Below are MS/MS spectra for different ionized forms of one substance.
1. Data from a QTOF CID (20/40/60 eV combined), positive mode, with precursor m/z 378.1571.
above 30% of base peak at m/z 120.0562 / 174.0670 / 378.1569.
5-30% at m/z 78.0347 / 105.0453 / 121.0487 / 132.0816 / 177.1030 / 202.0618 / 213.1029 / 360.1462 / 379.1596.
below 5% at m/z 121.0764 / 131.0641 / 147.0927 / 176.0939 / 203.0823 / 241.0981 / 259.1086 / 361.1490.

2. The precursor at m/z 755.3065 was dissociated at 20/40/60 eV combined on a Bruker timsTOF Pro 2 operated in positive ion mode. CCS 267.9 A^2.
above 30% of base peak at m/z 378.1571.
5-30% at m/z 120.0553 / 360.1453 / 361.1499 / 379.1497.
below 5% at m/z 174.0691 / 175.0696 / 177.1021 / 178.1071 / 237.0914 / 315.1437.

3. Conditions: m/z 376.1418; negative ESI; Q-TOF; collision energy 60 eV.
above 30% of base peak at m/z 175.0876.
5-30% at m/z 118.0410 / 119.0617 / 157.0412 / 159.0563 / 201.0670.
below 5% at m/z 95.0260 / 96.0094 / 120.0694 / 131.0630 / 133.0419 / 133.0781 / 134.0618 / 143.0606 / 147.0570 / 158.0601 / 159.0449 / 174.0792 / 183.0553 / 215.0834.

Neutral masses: 377.1498 from 378.1571 as [M+H]+, 377.1496 from 755.3065 as [2M+H]+, 377.1491 from 376.1418 as [M-H]-.
What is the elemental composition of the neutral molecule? C20H19N5O3. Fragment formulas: from the [2M+H]+ precursor, 378.1571 C20H20N5O3+; 360.1453 C20H18N5O2+; 120.0553 C6H6N3+. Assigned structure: O=C(CCc1nc(-c2ccccn2)no1)Nc1ccc2c(c1)CCCC(=O)N2.
